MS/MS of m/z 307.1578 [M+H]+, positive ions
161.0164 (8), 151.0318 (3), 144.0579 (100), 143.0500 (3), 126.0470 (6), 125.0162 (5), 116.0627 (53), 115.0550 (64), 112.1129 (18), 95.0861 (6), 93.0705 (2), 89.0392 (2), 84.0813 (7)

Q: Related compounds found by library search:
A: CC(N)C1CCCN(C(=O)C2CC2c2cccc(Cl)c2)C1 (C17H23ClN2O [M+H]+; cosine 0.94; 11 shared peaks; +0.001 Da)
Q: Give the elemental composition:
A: C17H23ClN2O
Q: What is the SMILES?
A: CC(N)C1CCCCN1C(=O)C1CC1c1cccc(Cl)c1
Q: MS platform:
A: Bruker timsTOF Pro 2
Q: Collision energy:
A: 60 eV
Q: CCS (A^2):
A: 182.7
